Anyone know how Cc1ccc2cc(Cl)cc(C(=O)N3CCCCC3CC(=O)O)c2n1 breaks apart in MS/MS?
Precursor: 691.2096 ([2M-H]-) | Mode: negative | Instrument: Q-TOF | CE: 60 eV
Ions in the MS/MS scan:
>30%:
176.0273 [C10H7ClN-] 301.1117 [C17H18ClN2O-]
<5%:
115.0552
CCS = 249.7
